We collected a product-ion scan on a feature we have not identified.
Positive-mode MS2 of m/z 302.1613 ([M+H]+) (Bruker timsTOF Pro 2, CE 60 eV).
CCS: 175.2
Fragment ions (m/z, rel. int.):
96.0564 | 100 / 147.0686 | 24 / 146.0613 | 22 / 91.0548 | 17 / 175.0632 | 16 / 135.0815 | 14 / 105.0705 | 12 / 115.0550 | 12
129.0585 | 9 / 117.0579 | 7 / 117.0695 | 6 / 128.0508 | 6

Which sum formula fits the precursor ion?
C15H20N5O2+
Give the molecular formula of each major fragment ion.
146.0613 C9H8NO+; 96.0564 C4H6N3+; 91.0548 C7H7+
What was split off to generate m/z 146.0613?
C6H12N4O
Characteristic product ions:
91.0548 = benzyl/tropylium
Assigned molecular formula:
C15H19N5O2
How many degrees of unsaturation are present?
9
Connectivity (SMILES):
COc1cccc2c1CCN(C(=O)NCc1ncnn1C)C2
